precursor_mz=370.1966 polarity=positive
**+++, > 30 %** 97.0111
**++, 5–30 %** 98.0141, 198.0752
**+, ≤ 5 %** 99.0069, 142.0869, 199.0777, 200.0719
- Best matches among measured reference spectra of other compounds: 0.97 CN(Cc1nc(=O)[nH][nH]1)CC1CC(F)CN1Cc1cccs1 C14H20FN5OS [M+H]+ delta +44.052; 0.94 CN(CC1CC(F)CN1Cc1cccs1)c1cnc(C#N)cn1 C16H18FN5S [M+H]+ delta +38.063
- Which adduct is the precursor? [M+H]+
- Candidate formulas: C18H28FN3O2S (+1.9 ppm), C16H30F2NO4P (+3.4 ppm), C15H32NO7P (-6.3 ppm); 51 CHNOPSFCl formulas within 10 ppm
- What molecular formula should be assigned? C18H28FN3O2S
- Putative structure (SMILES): CN(CC(O)CN1CCCC1=O)CC1CC(F)CN1Cc1cccs1
- Instrument: Bruker timsTOF Pro 2
- Energy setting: 40 eV
- Collision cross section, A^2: 181.8
